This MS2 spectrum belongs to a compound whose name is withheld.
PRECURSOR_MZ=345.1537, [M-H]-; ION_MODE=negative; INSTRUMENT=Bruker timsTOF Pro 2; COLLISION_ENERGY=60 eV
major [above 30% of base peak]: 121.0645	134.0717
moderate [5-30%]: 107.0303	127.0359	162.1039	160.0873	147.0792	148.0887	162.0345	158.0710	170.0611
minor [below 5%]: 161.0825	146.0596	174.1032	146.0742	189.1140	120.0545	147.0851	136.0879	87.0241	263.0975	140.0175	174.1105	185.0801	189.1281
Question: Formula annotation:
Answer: C18H20F2N4O
Question: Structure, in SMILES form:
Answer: C1CCC(c2n[nH]c(C3CC3)n2)CN1C(=O)c1cccc(C(F)F)c1
